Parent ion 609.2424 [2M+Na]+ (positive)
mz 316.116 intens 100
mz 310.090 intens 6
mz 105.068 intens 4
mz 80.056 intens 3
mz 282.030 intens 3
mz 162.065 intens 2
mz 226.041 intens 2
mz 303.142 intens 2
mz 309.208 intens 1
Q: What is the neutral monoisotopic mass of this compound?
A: 293.1263
Q: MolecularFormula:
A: C15H19NO5
Q: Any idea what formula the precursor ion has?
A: C30H38N2NaO10+
Q: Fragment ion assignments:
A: 316.116 C15H19NNaO5+
Q: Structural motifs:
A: carboxylic acid; amide; alcohol; benzene ring
Q: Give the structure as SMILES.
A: Cc1c(C(=O)O)cccc1C(=O)NCC1(CO)CCOC1
Q: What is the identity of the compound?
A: 3-({[3-(hydroxymethyl)oxolan-3-yl]methyl}carbamoyl)-2-methylbenzoic acid
Q: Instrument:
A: Bruker timsTOF Pro 2
Q: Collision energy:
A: stepped 20/40/60 eV
Q: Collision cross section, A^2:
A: 242.2
